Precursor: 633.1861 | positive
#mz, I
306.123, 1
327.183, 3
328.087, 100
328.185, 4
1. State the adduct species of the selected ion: [2M+Na]+
2. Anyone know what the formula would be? C12H14F3N3O3
3. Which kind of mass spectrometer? Bruker timsTOF Pro 2
4. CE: 20/40/60 eV combined
5. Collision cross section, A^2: 245.1
